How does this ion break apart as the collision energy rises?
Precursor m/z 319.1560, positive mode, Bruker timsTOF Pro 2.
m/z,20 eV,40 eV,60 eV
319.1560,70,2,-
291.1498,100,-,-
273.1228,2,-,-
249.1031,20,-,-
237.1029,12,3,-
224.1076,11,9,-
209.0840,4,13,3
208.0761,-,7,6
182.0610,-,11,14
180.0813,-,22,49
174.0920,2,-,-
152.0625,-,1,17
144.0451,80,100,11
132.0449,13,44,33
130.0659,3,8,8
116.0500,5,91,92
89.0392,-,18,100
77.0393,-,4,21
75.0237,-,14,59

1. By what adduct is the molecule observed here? [M+H]+
2. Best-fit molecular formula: C19H18N4O
3. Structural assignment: CC1CCc2ccccc2N1C(=O)c1cccc(-n2ccnn2)c1
